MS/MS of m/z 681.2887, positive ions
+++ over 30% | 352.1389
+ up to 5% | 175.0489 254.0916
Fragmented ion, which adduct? [2M+Na]+. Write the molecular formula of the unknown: C16H19N5O3. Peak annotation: 352.1389 C16H19N5NaO3+; 175.0489 C7H8N2NaO2+. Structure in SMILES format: n1c(CC)c(CC)c(C#N)c(=O)n1CCC(=O)Nc1cc(C)on1. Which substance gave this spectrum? 3-(5-cyano-3,4-diethyl-6-oxo-1,6-dihydropyridazin-1-yl)-N-(5-methyl-1,2-oxazol-3-yl)propanamide. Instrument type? Bruker timsTOF Pro 2. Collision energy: 40 eV. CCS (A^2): 246.1.
